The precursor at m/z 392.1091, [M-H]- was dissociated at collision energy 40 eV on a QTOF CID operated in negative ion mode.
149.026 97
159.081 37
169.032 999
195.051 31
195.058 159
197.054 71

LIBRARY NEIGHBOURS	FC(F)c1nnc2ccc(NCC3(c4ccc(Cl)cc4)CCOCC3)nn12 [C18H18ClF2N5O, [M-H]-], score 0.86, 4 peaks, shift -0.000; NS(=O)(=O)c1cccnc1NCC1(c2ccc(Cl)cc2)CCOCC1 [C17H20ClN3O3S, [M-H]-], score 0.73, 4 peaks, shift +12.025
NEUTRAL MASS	393.1168
FORMULA	C18H18ClF2N5O
PRECURSOR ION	C18H17ClF2N5O-
SMILES	n1c(NCC2(c3cccc(Cl)c3)CCOCC2)ccc2nnc(C(F)F)n12
